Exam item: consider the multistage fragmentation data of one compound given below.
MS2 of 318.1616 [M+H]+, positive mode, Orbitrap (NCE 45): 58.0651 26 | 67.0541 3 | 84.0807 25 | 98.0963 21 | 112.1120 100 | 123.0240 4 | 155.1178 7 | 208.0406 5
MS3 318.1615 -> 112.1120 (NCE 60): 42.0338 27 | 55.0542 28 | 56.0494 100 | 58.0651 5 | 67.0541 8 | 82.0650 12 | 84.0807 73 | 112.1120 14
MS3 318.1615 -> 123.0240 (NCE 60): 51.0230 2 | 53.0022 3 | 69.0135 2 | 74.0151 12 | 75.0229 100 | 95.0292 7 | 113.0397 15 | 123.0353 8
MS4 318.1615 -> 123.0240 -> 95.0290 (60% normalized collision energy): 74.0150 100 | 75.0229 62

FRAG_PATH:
C17H21FN3O2+ -(C10H7FN2O2)-> C7H14N+
FORMULA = C17H20FN3O2
SMILES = CCN1CCCC1CNC(=O)c1cc(-c2ccccc2F)on1
